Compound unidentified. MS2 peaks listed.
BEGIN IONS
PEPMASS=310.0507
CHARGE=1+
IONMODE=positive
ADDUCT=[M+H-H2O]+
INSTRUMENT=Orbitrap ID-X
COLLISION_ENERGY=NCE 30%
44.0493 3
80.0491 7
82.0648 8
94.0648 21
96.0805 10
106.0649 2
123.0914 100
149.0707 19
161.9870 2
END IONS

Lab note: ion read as [M+H-H2O]+, so M = 310.0507 + 17.0033 = 327.0540 Da.
formula_candidates=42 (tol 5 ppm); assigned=C14H15Cl2N3O2; error=-0.4 ppm; rdbe=8
Peak-by-peak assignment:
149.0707 C8H9N2O+, loss of C6H5Cl2N
123.0914 C7H11N2+, loss of C7H3Cl2NO
96.0805 C6H10N+, loss of C8H4Cl2N2O
94.0648 C6H8N+, loss of C8H6Cl2N2O
82.0648 C5H8N+, loss of C9H6Cl2N2O
Explained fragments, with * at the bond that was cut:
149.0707 *C(=O)NCC(*)c1cccn1C
123.0914 *NCC(*)c1cccn1C
96.0805 *C(*)c1cccn1C
94.0648 *C(*)c1cccn1C
Structure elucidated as Cn1cccc1C(O)CNC(=O)Nc1ccc(Cl)c(Cl)c1; its formula is C14H15Cl2N3O2.
